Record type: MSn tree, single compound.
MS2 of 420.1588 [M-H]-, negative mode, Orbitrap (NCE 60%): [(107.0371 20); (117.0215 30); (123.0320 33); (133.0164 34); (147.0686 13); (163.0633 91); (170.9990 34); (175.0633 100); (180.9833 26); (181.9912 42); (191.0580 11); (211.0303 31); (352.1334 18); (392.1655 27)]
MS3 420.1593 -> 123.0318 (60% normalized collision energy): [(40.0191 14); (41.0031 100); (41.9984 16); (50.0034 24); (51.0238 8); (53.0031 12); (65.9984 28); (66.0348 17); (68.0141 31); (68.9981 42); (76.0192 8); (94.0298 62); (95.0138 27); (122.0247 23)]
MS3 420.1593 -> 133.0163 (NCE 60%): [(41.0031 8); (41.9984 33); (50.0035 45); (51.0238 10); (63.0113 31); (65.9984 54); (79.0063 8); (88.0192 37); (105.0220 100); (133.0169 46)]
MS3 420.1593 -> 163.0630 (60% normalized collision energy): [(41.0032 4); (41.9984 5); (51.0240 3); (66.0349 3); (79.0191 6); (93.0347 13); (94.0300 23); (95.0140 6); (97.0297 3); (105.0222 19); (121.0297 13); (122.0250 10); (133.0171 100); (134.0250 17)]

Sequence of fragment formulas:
C20H26N3O5S- -(C13H23N2O3S)-> C7H3NO2-
C20H26N3O5S- -(C11H17N2O3S)-> C9H9NO2-
1. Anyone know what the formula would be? C20H27N3O5S
2. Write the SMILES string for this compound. CCC1Oc2ccc(S(=O)(=O)N3CCC(C(=O)N4CCCC4)CC3)cc2NC1=O
3. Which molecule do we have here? 2-ETHYL-6-{[4-(PYRROLIDINE-1-CARBONYL)PIPERIDIN-1-YL]SULFONYL}-3,4-DIHYDRO-2H-1,4-BENZOXAZIN-3-ONE
